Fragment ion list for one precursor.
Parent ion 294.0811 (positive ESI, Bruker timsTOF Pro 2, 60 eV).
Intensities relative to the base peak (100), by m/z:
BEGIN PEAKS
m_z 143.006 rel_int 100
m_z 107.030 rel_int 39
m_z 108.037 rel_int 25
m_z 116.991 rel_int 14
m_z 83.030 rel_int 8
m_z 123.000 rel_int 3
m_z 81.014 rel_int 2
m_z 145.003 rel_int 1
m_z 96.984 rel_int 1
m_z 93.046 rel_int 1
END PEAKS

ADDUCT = [M+H]+
FORMULA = C14H13ClFN3O
SMILES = Cc1cnc(C(=O)N(C)Cc2c(F)cccc2Cl)cn1
NAME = N-[(2-chloro-6-fluorophenyl)methyl]-N,5-dimethylpyrazine-2-carboxamide
